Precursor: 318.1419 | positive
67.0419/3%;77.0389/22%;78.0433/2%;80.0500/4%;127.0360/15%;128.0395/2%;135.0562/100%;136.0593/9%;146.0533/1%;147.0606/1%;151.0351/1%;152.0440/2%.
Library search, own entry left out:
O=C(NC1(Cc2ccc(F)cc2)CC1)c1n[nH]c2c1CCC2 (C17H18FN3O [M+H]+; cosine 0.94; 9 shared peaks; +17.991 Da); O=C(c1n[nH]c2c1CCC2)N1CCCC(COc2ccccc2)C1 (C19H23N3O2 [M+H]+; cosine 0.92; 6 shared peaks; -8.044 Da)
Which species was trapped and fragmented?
[M+H]+
What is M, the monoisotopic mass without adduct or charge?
317.1340
Neutral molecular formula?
C17H17F2N3O
What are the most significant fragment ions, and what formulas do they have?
135.0562 C7H7N2O+; 127.0360 C7H5F2+; 77.0389 C6H5+
Characteristic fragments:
77.0389 = phenyl
Compound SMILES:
O=C(c1n[nH]c2c1CCC2)N1CCCC1c1ccc(F)c(F)c1
MS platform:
Bruker timsTOF Pro 2
CE:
60 eV
Collision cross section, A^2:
172.9
